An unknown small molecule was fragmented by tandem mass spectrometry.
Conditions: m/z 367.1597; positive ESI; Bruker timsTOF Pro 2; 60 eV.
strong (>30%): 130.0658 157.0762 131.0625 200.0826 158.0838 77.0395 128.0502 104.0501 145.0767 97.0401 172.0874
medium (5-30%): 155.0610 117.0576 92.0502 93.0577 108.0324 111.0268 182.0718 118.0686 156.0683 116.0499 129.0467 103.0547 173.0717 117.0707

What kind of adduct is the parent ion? [M+H]+
Determine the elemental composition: C20H22N4OS
Q: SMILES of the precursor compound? CCC1c2ccsc2CCN1C(=O)Nc1cn(-c2ccccc2)nc1C
